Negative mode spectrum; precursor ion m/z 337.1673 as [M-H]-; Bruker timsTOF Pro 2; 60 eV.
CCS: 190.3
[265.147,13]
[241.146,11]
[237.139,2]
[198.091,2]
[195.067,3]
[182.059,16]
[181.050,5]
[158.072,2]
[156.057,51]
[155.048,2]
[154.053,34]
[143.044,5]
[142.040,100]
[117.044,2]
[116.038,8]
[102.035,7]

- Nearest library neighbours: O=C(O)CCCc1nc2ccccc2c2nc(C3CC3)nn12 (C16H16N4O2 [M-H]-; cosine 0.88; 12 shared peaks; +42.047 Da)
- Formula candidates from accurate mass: C19H22N4O2 (+0.9 ppm), C16H31FO2S2 (-1.1 ppm), C16H26ClF3N2 (+2.7 ppm), C12H19FN10O (+5.4 ppm), C13H27ClN4O4 (+7.4 ppm); 39 CHNOPSFCl formulas within 10 ppm
- Provide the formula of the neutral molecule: C19H22N4O2
- Write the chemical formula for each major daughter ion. 265.147 C16H17N4-; 241.146 C14H17N4-; 181.050 C10H5N4-
- Translate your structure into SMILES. O=C(O)CCCc1nc2ccccc2c2nc(C3CCCCC3)nn12
